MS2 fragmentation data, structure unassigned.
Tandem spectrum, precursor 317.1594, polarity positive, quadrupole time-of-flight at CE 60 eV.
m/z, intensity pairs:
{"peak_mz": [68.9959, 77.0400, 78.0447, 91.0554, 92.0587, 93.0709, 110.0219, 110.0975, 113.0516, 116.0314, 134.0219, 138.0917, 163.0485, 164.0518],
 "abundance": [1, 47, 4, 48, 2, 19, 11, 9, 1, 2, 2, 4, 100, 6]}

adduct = [M+H]+
neutral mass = 316.1511
precursor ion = C14H20F3N4O+
fragments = 163.0485 C6H6F3N2+, 138.0917 C8H12NO+, 110.0975 C7H12N+
formula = C14H19F3N4O
rdbe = 6
groups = amide; primary amine; pyrazole; trifluoromethyl
smiles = Cn1nc(CNC(=O)C2CC3CC(N)C3C2)cc1C(F)(F)F
